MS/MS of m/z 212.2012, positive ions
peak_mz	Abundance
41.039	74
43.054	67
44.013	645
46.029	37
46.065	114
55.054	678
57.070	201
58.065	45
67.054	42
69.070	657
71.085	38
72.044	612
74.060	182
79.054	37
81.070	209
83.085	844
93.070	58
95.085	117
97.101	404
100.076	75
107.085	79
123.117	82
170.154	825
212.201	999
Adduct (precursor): [M+H]+
Candidate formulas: C13H25NO (+1.5 ppm)
Neutral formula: C13H25NO
Give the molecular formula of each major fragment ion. 170.154 C10H20NO+; 83.085 C6H11+; 69.070 C5H9+; 55.054 C4H7+; 44.013 CH2NO+
Which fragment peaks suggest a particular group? 57.070 = butyl cation
So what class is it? Lipids and lipid-like molecules > Prenol lipids > Monoterpenoids
Deduced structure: CCNC(=O)C1CC(C)CCC1C(C)C
What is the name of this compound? Ethyl menthane carboxamide
Instrument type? Orbitrap ID-X
Collision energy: NCE 45
